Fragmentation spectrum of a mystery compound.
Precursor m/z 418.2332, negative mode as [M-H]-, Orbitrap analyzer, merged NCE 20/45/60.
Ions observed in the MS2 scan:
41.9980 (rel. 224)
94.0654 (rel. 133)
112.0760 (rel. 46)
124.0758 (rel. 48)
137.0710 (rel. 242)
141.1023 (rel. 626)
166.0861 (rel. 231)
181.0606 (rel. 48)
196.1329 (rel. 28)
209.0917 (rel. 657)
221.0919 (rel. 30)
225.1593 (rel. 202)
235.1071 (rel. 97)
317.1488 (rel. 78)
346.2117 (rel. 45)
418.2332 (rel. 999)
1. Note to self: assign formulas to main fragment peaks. 209.0917 C10H13N2O3-, 141.1023 C7H13N2O-, 137.0710 C7H9N2O-
2. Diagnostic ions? 41.9980 = cyanate
3. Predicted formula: C22H33N3O5
4. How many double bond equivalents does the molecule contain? 8
5. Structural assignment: CCOC(=O)c1c(C)[nH]c(C(=O)N2CCC(CC(=O)NCC3CCCO3)CC2)c1C
